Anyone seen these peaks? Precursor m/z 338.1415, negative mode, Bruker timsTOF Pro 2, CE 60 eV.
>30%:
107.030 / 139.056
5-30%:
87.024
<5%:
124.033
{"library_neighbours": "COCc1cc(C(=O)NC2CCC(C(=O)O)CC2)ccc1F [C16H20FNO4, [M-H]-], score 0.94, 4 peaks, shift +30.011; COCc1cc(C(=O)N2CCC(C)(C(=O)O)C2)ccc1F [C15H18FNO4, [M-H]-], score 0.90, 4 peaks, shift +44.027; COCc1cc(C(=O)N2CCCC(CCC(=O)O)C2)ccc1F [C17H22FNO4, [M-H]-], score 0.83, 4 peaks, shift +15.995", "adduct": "[M-H]-", "candidate_formulas": "C17H22FNO5 (+1.7 ppm), C12H23ClFN5O3 (+4.2 ppm), C15H27F2NOS2 (-4.2 ppm), C20H21NO4 (+5.1 ppm), C15H30ClNOS2 (+9.0 ppm); 45 CHNOPSFCl formulas within 10 ppm", "formula": "C17H22FNO5", "fragments": "139.056 C8H8FO-, 124.033 C7H5FO-, 107.030 C7H4F-, 87.024 C7H3-", "smiles": "COCc1cc(C(=O)N(CCC(=O)O)CC2CCCO2)ccc1F"}
